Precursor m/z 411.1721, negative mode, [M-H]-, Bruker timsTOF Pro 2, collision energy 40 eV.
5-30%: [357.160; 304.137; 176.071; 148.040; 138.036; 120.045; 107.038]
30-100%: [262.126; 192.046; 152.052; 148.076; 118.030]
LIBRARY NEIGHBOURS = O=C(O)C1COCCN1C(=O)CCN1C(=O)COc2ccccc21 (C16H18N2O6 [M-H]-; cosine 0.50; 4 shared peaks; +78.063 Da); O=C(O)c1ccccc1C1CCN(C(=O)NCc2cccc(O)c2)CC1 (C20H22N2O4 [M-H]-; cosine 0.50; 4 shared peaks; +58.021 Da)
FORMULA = C23H25FN2O4
FRAGMENTS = 192.046 C10H7FNO2-, 152.052 C8H7FNO-, 148.076 C9H10NO-, 120.045 C7H6NO-, 118.030 C7H4NO-
SMILES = CC(NC(=O)CN1C(=O)CCOc2ccccc21)c1ccc(OCC2CC2)c(F)c1
